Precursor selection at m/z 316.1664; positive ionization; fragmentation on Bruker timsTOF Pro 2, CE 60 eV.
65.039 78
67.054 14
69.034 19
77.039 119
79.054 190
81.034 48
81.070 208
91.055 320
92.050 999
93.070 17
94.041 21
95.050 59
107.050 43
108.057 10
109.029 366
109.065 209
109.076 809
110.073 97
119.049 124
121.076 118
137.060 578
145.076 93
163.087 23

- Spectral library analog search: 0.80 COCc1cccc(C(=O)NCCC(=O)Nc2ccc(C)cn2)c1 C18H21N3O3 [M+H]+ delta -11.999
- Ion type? [M+H]+
- Formula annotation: C17H21N3O3
- Equivalents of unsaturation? 9
- Functional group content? amide, pyridine, furan
- Library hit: N-(6-methylpyridin-2-yl)-3-{[3-(propan-2-yl)furan-2-yl]formamido}propanamide
- Connectivity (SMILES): Cc1cccc(NC(=O)CCNC(=O)c2occc2C(C)C)n1
